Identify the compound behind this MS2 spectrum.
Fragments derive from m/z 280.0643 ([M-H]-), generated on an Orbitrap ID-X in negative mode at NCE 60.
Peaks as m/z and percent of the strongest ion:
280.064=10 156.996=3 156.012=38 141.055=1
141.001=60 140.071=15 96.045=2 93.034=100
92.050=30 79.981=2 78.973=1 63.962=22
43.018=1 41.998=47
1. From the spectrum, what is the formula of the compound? C13H15NO4S
2. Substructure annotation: amide; sulfonamide; benzene ring
3. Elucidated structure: O=C(NS(=O)(=O)c1ccccc1)C1CC2CCC1O2
